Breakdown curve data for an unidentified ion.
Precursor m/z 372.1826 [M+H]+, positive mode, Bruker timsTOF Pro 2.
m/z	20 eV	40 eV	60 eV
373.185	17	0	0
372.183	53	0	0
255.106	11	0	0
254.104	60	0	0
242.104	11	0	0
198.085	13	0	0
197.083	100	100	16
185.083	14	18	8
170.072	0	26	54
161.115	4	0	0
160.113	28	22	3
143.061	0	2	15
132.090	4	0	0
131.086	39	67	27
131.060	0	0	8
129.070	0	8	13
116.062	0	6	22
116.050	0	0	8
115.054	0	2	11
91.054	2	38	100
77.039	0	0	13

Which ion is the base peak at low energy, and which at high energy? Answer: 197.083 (C11H9N4+) and 91.054 (C7H7+), respectively.
1. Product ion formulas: 254.104 C13H12N5O+; 242.104 C12H12N5O+; 197.083 C11H9N4+; 185.083 C10H9N4+; 170.072 C10H8N3+; 160.113 C11H14N+; 143.061 C9H7N2+; 131.086 C10H11+
2. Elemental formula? C22H21N5O
3. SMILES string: N#Cc1cnn(-c2ccccc2)c1NC(=O)CN1CCC1Cc1ccccc1
